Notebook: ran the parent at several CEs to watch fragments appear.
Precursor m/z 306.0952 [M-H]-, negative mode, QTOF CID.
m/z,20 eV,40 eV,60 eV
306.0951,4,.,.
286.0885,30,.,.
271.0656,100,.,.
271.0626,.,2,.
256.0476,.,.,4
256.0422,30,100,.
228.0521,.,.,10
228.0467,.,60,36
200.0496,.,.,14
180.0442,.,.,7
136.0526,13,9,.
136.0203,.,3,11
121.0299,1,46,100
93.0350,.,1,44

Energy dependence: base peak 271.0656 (C15H10FNO3-) at low CE -> 121.0299 (C7H5O2-) at high CE.
Neutral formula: C16H15F2NO3
Proposed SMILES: COc1ccc(CC(=O)Nc2ccc(F)cc2F)cc1OC
Identity: N-(2,4-difluorophenyl)-2-(3,4-dimethoxyphenyl)acetamide
